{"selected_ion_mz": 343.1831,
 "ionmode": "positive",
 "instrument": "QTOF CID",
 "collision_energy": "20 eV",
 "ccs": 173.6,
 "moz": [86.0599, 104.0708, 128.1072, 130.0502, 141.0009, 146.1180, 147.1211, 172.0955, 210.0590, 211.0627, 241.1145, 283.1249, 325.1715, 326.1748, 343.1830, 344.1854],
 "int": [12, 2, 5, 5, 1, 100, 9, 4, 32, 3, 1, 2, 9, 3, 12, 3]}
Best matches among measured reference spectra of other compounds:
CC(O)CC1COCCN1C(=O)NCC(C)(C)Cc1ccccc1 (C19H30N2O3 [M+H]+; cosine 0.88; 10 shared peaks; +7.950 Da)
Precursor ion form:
[M+H]+
Neutral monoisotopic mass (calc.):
342.1755
Which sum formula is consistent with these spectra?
C17H24F2N2O3
Formula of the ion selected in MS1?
C17H25F2N2O3+
Resolved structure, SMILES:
CC(O)CC1COCCN1C(=O)NCC(C)c1ccc(F)cc1F
